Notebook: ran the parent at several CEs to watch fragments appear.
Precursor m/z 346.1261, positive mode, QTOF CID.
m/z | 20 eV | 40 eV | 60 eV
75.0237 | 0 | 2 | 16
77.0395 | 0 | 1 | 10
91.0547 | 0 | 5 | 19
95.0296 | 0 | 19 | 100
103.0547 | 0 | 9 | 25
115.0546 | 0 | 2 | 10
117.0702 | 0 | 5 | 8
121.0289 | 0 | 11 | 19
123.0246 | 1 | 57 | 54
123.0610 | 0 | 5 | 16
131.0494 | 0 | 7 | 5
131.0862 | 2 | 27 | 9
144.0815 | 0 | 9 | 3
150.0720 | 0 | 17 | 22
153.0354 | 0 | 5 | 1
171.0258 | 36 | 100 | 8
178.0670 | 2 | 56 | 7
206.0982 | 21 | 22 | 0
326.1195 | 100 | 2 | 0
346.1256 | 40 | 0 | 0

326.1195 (C19H17FNO3+) is most intense at low collision energy but is overtaken by 95.0296 (C6H4F+) at high collision energy.
Question: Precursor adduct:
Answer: [M+H]+
Question: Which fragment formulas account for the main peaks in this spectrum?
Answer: 326.1195 C19H17FNO3+, 171.0258 C8H5F2O2+, 123.0246 C7H4FO+, 121.0289 C7H5O2+, 103.0547 C8H7+, 95.0296 C6H4F+, 91.0547 C7H7+
Question: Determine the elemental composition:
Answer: C19H17F2NO3
Question: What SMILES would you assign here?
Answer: O=C(c1ccccc1OC(F)F)N1CCC2(C1)OCc1ccccc12
